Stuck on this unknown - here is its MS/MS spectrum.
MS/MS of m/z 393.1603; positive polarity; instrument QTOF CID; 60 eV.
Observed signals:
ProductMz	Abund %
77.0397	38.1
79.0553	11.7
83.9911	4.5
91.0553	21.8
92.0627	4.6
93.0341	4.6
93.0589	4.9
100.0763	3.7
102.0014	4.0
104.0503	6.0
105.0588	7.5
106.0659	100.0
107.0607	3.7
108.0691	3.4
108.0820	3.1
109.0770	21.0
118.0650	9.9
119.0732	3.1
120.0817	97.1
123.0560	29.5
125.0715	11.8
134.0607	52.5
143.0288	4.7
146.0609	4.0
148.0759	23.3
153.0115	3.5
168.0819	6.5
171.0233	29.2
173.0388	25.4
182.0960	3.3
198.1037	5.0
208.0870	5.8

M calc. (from [M+H]+): 393.1603 - 1.0073 = 392.1530 Da
Of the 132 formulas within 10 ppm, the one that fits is C18H24N4O4S (+3.1 ppm, RDBE 9).
Explained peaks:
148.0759 C9H10NO+, loss of C9H15N3O3S
134.0607 C8H8NO+, loss of C10H17N3O3S
120.0817 C8H10N+, loss of C10H15N3O4S
106.0659 C7H8N+, loss of C11H17N3O4S
77.0397 C6H5+, loss of C12H20N4O4S; phenyl
The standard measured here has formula C18H24N4O4S and structure C1COCCN1S(=O)(=O)c1c(C)nn(CC(=O)N(C)c2ccccc2)c1C.
